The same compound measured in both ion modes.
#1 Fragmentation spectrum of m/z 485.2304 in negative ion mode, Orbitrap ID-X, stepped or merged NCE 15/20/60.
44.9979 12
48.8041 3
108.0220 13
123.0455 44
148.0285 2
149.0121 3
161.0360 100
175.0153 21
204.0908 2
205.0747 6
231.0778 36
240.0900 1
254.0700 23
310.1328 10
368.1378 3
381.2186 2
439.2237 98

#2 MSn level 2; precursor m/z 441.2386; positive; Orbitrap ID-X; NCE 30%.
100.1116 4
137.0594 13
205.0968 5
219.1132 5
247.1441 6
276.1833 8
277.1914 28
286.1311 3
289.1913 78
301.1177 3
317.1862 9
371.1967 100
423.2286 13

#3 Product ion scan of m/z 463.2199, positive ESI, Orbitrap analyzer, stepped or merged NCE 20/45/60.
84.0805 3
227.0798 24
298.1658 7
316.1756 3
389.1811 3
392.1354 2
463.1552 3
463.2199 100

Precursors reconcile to 440.2322 from 485.2304 as [M+HCOO]-; 440.2313 from 441.2386 as [M+H]+; 440.2307 from 463.2199 as [M+Na]+.
formula	C25H32N2O5
fragments	from the [M+HCOO]- precursor, 439.2237 C25H31N2O5-, 254.0700 C14H10N2O3-, 231.0778 C12H11N2O3-, 123.0455 C7H7O2-, 108.0220 C6H4O2-
smiles	COc1cccc(OCC(=O)Nc2ccc3c(c2)N(CCC(C)C)C(=O)C(C)(C)CO3)c1
